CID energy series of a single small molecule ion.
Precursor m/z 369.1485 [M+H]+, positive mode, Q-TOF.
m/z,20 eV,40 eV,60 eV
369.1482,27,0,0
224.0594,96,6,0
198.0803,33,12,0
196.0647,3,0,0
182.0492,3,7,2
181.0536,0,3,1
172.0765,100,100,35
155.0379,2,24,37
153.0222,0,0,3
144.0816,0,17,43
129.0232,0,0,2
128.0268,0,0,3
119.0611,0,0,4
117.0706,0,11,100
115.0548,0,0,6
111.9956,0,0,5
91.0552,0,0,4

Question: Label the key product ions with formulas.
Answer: 224.0594 C10H11ClN3O+, 198.0803 C9H13ClN3+, 172.0765 C11H10NO+, 155.0379 C7H8ClN2+, 144.0816 C10H10N+
Question: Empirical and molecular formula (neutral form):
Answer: C20H21ClN4O
Question: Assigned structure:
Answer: Cc1ccc2[nH]c(C(=O)N3CCN(c4ncccc4Cl)CC3)cc2c1C
